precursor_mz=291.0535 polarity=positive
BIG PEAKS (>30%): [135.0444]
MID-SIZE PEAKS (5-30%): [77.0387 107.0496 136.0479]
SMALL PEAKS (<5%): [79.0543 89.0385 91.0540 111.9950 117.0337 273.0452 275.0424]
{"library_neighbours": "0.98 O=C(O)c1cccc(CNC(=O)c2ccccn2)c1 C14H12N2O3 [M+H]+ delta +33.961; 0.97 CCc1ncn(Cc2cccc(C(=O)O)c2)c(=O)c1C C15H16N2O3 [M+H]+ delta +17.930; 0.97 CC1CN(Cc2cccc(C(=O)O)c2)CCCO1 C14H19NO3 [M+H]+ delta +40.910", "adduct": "[M+H]+", "formula": "C14H11ClN2O3", "diagnostic_ions": "91.0540 = benzyl/tropylium; 77.0387 = phenyl", "smiles": "O=C(O)c1cccc(CNC(=O)c2ccc(Cl)cn2)c1", "instrument": "Bruker timsTOF Pro 2", "collision_energy": "20/40/60 eV combined", "ccs": "170.0"}
